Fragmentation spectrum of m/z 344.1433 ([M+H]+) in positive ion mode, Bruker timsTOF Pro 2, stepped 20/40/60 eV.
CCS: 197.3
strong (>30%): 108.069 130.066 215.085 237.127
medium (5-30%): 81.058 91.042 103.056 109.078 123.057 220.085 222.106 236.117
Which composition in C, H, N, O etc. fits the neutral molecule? C18H21N3O2S
Inferred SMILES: CCCS(=O)(=O)Nc1cccc(NC(C)c2cccc(C#N)c2)c1
